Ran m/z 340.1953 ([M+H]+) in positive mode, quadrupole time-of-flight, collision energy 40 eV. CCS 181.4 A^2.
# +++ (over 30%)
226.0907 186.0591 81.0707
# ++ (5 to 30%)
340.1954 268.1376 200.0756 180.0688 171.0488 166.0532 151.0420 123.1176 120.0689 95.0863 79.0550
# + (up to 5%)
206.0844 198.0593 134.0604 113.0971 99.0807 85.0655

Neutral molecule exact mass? 339.1871
Formula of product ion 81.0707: C6H9+
Loss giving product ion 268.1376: C4H8O
Candidate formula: C16H23F2N5O
How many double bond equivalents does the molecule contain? 7
Please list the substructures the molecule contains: methoxy; aniline nitrogen
Propose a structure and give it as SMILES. CCC1(CC)C(Nc2ccc3nnc(C(F)F)n3n2)C(C)C1OC
Substance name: N-(2,2-diethyl-3-methoxy-4-methylcyclobutyl)-3-(difluoromethyl)-[1,2,4]triazolo[4,3-b]pyridazin-6-amine
